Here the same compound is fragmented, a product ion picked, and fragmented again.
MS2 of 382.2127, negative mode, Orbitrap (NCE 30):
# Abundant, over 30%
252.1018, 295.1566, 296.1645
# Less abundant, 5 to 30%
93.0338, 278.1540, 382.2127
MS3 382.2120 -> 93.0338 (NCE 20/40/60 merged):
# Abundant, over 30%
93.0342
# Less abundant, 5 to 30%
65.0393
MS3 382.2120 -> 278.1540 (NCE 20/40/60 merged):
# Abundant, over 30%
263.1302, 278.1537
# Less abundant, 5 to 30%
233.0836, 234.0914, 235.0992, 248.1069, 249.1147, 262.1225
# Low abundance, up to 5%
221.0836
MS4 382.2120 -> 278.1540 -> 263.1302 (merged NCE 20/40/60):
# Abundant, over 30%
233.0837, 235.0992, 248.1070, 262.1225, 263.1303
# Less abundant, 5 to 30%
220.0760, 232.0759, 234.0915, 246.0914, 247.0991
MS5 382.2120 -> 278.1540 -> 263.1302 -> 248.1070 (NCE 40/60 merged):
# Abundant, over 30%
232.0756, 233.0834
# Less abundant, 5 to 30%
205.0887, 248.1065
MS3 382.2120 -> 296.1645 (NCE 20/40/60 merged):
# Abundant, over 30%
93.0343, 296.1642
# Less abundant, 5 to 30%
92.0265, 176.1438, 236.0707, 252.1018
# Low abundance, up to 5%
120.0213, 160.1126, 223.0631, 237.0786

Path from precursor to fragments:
C22H28N3O3- -(C16H23N3O2)-> C6H5O-
C22H28N3O3- -(C3H8N2O2)-> C19H20NO- -(CH3)-> C18H17NO- -(CH3)-> C17H14NO-
C22H28N3O3- -(C3H6N2O)-> C19H22NO2-
- What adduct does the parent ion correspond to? [M-H]-
- What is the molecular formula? C22H29N3O3
- SMILES: CC(Oc1ccc(C(=O)Nc2c(C(C)C)cccc2C(C)C)cc1)C(=O)NN
